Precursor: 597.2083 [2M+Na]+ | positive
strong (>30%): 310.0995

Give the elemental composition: C15H17N3OS
Peak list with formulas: 310.0995 C15H17N3NaOS+
Instrument: Bruker timsTOF Pro 2
CE: 20 eV
CCS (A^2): 246.3
